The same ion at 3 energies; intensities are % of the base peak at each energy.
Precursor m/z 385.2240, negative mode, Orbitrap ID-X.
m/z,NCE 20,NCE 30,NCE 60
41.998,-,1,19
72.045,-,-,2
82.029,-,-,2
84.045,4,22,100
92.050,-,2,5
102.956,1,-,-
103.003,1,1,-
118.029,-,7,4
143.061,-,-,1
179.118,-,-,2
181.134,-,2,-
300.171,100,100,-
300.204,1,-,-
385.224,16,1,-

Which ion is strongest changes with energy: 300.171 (C17H22N3O2-) at the low end, 84.045 (C4H6NO-) at the high end.
Ion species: [M-H]-. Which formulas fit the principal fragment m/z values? 300.171 C17H22N3O2-; 84.045 C4H6NO-; 41.998 CNO-. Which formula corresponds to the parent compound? C21H30N4O3. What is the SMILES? CN(CC1CCN(C(=O)Nc2ccccc2)CC1)C(=O)CCN1CCCC1=O.
